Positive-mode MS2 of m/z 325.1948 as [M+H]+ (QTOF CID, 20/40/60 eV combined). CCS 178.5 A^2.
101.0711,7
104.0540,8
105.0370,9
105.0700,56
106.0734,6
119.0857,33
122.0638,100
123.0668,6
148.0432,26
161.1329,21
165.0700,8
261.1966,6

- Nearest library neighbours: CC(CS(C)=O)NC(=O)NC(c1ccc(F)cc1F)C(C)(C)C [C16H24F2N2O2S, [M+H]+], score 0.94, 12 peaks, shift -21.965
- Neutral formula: C17H28N2O2S
- Main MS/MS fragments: 161.1329 C12H17+, 148.0432 C5H10NO2S+, 122.0638 C4H12NOS+, 105.0700 C8H9+, 105.0370 C4H9OS+
- Give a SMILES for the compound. Cc1cccc(C(NC(=O)NC(C)CS(C)=O)C(C)(C)C)c1
